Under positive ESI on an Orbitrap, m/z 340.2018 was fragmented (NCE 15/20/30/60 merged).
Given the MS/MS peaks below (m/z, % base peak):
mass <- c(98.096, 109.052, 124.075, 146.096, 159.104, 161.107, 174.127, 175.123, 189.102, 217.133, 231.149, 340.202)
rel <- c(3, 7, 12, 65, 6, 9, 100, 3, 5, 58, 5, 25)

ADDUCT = [M+H]+
FORMULA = C20H25N3O2
SMILES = COc1ccccc1NC(=O)NCCc1ccc2c(c1)CCCN2C
